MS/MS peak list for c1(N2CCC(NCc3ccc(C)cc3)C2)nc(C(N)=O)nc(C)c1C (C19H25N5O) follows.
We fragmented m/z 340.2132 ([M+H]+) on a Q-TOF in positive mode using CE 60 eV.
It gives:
> moz 105.0706 | y 100 | id C8H9+
> moz 77.0400 | y 19 | id C6H5+
> moz 103.0552 | y 18 | id C8H7+
> moz 79.0555 | y 17 | id C6H7+
> moz 163.0989 | y 7 | id C8H11N4+
> moz 93.0455 | y 3
> moz 134.0722 | y 3 | id C7H8N3+
Collision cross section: 183.4
